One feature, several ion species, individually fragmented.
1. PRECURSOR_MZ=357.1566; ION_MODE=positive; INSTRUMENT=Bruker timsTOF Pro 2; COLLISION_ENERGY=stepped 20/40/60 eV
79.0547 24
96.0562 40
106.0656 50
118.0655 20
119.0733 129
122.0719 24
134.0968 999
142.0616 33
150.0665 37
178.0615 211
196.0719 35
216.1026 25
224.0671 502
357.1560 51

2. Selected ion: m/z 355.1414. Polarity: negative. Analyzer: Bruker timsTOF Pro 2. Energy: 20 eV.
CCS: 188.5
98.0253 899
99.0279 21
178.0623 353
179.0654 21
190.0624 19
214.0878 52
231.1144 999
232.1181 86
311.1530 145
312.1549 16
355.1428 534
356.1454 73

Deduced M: 356.1493 from 357.1566 as [M+H]+, 356.1487 from 355.1414 as [M-H]-.
formula	C18H20N4O4
fragments	from the [M+H]+ precursor, 224.0671 C9H10N3O4+; 178.0615 C8H8N3O2+; 134.0968 C9H12N+; 119.0733 C8H9N+; 106.0656 C7H8N+
smiles	CCc1ccc(N2CC(C(=O)Nc3ccn(CC(=O)O)n3)CC2=O)cc1
name	2-{3-[1-(4-ethylphenyl)-5-oxopyrrolidine-3-amido]-1H-pyrazol-1-yl}acetic acid
